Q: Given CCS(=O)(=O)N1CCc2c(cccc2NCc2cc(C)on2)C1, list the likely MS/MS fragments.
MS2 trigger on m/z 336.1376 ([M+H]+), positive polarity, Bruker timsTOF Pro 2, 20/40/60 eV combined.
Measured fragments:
LARGE at m/z 132.0797 [C9H10N+] 144.0737 145.0767 [C9H9N2+] 159.0923 [C10H11N2+] 182.0958 243.1370 253.1012 [C12H17N2O2S+] 336.1383 [C16H22N3O3S+].
